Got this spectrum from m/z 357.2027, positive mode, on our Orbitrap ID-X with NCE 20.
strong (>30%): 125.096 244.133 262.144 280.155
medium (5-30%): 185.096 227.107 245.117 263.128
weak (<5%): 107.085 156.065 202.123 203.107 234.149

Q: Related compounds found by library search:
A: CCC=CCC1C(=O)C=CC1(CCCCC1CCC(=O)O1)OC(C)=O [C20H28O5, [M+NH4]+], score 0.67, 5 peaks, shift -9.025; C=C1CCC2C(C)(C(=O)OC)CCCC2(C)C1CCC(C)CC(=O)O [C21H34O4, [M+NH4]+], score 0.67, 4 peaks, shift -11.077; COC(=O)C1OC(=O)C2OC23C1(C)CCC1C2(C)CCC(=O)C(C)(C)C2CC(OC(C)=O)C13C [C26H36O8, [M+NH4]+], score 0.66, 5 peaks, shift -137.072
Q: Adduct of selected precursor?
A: [M+NH4]+
Q: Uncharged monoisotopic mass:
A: 339.1682
Q: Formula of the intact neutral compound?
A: C17H25NO6
Q: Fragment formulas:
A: 280.155 C15H22NO4+; 262.144 C15H20NO3+; 245.117 C15H17O3+; 244.133 C15H18NO2+; 125.096 C8H13O+
Q: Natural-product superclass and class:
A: Alkaloids / Lysine alkaloids / Piperidine alkaloids
Q: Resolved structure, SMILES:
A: CC(=O)OC1(C)CC(C)C(=O)C(C(O)CC2CC(=O)NC(=O)C2)C1
Q: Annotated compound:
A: Acetoxycycloheximide
Q: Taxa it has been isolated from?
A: Streptomyces pulveraceus
